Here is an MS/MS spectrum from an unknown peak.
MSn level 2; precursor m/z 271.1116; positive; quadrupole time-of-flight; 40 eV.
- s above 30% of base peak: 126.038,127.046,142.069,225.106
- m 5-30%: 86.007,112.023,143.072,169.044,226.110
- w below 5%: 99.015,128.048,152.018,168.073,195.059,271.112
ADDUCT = [M+H]+
NEUTRAL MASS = 270.1038
FRAGMENTS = 225.106 C11H17N2OS+, 142.069 C7H12NS+, 127.046 C6H9NS+
NEUTRAL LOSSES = CH2O2 (formic acid (or H2O + CO)) to 225.106
FORMULA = C12H18N2O3S
SMILES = CCC(NC(=O)c1scnc1C(C)(C)C)C(=O)O
